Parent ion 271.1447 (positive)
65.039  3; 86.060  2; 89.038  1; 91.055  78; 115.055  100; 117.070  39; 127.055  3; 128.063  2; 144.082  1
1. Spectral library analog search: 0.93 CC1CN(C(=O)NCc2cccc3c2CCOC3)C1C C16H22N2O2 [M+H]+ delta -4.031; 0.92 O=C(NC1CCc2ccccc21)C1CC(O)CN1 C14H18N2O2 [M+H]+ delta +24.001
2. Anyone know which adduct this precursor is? [M+H-NH3]+
3. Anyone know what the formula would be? C16H21N3O2
4. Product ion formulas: 117.070 C9H9+; 115.055 C9H7+; 91.055 C7H7+
5. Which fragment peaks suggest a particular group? 91.055 = benzyl/tropylium
6. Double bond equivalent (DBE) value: 8
7. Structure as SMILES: Cc1noc(C)c1N(C)C(=O)CCC(N)c1ccccc1
8. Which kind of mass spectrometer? Bruker timsTOF Pro 2
9. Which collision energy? 60 eV
10. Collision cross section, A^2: 163.3
